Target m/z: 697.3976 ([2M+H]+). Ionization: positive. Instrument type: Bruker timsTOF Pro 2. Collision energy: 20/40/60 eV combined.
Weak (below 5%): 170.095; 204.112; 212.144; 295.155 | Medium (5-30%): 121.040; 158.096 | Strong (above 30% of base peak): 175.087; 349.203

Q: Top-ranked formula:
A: C21H24N4O
Q: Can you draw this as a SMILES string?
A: Cc1ccc2c(CCNC(=O)c3ccc(NCC4CC4)nc3)c[nH]c2c1
